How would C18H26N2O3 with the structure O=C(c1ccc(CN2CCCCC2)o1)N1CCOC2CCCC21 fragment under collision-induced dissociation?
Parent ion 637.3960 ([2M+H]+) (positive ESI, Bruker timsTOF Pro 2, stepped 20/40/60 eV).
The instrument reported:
> 81.0333, 18 C5H5O+
> 206.1077, 3
> 206.1167, 5 C12H16NO2+
> 234.1136, 77 C13H16NO3+
> 319.2009, 100 C18H27N2O3+
